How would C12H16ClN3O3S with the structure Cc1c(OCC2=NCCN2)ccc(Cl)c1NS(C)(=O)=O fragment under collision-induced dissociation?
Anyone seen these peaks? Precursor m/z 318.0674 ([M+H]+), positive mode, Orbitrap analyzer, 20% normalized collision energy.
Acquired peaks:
# Abundant (over 30%)
84.0681 239.0822 318.0678
# Less abundant (5 to 30%)
85.0759 203.1055
# Low abundance (up to 5%)
195.0322
